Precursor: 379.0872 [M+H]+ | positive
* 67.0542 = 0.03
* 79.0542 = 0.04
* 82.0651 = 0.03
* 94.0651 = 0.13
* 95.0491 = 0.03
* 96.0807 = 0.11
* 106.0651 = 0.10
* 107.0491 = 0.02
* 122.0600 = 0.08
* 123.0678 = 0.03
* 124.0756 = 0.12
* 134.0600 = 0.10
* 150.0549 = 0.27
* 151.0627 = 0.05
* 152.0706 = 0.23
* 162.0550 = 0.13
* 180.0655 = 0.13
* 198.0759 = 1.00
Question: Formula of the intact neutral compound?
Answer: C18H19ClN2O3S
Question: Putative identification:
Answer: 7-chloro-5-[2-(oxan-4-yl)-1,3-oxazole-4-carbonyl]-2,3,4,5-tetrahydro-1,5-benzothiazepine
Question: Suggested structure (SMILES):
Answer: O=C(c1coc(C2CCOCC2)n1)N1CCCSc2ccc(Cl)cc21
Question: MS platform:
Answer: Orbitrap ID-X
Question: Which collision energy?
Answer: 45% (normalized)
